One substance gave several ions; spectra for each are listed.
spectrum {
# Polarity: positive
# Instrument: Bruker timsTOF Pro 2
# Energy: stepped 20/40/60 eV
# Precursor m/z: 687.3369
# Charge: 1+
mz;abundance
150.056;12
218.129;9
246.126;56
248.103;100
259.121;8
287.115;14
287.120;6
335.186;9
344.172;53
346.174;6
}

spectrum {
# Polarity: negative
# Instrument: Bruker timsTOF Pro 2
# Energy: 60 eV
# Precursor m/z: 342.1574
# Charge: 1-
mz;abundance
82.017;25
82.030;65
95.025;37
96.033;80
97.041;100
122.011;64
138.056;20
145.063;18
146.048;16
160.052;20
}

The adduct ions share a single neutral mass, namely 343.1648 from 687.3369 as [2M+H]+, 343.1647 from 342.1574 as [M-H]-.
Q: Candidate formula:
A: C17H21N5O3
Q: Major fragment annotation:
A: from the [2M+H]+ precursor, 344.172 C17H22N5O3+, 287.115 C14H15N4O3+, 248.103 C12H14N3O3+, 218.129 C12H16N3O+, 150.056 C8H8NO2+
Q: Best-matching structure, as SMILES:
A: Cc1conc1NC(=O)C1CC(=O)N(C2CC2)C1c1cnn(C)c1C
